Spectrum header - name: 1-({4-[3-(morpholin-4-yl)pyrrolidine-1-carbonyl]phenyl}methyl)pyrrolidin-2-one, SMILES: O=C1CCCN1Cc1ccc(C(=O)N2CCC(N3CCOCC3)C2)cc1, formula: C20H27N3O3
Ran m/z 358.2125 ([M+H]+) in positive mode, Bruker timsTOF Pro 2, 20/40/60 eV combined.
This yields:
Peak peak_mz int ion
1 89.039 13 C7H5+
2 91.054 7 C7H7+
3 98.060 4 C5H8NO+
4 105.033 4 C7H5O+
5 118.042 4
6 174.092 15 C11H12NO+
7 202.087 100 C12H12NO2+
8 271.144 7 C16H19N2O2+
9 358.213 67 C20H28N3O3+
CCS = 191.8
